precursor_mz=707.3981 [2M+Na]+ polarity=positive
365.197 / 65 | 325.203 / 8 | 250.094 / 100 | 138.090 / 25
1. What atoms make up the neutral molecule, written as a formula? C19H26N4O2
2. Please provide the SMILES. CC1CCN(C(=O)NCCc2nccn2Cc2ccccc2)C1CO
3. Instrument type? Bruker timsTOF Pro 2
4. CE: 60 eV
5. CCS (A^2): 269.2
